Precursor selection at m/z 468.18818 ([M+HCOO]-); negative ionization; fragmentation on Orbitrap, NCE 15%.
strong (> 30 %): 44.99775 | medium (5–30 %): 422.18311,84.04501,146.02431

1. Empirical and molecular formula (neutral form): C22H25N5O4
2. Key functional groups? amide; lactam; imide; benzene ring; imidazole
3. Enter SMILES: CN1C(=O)CC(CNC(=O)CCCN2C(=O)c3ccccc3C2=O)C1c1nccn1C
